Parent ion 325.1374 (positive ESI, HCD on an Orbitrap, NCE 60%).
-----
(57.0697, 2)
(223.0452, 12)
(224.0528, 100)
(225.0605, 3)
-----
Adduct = [M+H]+
Neutral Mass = 324.1296
Candidate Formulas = C19H20N2OS (+1.5 ppm), C11H21F5N2OS (+2.0 ppm), C10H20F4N2O5 (-2.2 ppm); 24 CHNOPSFCl formulas within 5 ppm
Formula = C19H20N2OS
Precursor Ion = C19H21N2OS+
Diagnostic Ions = 57.0697 = butyl cation
Rdbe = 11
Smiles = CCCCC(=O)NCc1ccc(-c2nc3ccccc3s2)cc1
